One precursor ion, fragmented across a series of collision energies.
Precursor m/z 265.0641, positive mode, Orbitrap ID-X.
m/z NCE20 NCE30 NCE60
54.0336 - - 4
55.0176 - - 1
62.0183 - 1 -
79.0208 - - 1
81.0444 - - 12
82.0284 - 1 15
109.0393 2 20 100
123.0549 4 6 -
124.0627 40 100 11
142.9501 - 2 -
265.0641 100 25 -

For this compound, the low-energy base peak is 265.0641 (C12H13N2O3S+) and the high-energy base peak is 109.0393 (C5H5N2O+).
How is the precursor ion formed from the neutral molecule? [M+H]+
Peak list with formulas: 124.0627 C6H8N2O+, 109.0393 C5H5N2O+, 81.0444 C4H5N2+
Which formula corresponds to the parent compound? C12H12N2O3S
SMILES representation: COc1ccc(NS(=O)(=O)c2ccccc2)cn1
Identify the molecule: N-(6-methoxy-3-pyridinyl)benzenesulfonamide
